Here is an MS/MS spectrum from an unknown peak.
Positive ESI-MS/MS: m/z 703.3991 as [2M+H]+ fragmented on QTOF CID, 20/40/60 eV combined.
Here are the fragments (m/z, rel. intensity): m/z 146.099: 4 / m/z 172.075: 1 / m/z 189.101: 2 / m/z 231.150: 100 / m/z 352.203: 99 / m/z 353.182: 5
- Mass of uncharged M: 351.1947
- State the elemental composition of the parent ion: C42H51N6O4+
- Which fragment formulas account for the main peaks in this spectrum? 352.203 C21H26N3O2+, 231.150 C14H19N2O+
- m/z 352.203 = C21H26N3O2+
- Determine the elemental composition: C21H25N3O2
- RDBE: 11
- Identify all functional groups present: amide; aniline nitrogen; benzene ring
- Assigned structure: CC(C)NC(=O)c1cccc2c1CCCN2CC(=O)Nc1ccccc1
